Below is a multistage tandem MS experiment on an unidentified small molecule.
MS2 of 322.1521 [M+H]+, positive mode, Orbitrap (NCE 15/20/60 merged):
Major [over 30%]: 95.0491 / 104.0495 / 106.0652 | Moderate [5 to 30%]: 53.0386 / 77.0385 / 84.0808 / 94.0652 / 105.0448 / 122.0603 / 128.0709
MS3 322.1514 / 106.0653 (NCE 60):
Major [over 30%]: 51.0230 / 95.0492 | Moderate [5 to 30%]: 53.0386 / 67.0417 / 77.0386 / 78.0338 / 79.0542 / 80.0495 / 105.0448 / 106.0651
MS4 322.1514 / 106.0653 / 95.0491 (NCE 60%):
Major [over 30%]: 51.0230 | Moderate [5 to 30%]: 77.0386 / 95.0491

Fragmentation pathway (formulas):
C14H20N5O4+, minus C7H12N4O4 gives C7H8N+
State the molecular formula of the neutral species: C14H19N5O4. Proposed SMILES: [N-]=[N+]=Nc1ccccc1COC(=O)NCCCCC(N)C(=O)O.
